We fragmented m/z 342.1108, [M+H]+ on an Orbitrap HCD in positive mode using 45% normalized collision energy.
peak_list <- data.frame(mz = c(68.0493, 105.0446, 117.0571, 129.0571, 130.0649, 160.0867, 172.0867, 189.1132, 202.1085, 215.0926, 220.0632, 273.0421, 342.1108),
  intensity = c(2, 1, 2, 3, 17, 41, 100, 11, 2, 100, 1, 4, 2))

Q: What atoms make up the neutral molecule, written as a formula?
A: C17H16ClN5O
Q: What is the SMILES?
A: c1(CNC(=O)Nc2ccccc2Cl)cc(-c2ccccn2)nn1C
